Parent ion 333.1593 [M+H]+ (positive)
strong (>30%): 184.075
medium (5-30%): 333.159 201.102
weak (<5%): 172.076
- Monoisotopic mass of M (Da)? 332.1525
- Which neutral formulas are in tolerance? C21H20N2O2 (-1.4 ppm), C14H25F4O2P (-2.4 ppm), C10H25FN4O5S (-2.8 ppm), C8H25ClN8O2S (+3.2 ppm), C18H21FN2O3 (-4.8 ppm); 24 CHNOPSFCl formulas within 5 ppm
- Provide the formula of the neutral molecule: C21H20N2O2
- Ion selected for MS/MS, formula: C21H21N2O2+
- Assign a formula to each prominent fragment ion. 201.102 C12H13N2O+; 184.075 C12H10NO+
- Structure, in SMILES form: Cc1cccc(CC(=O)NCc2cccc(Oc3ccccn3)c2)c1
- Which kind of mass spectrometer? Orbitrap ID-X
- Collision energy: NCE 30
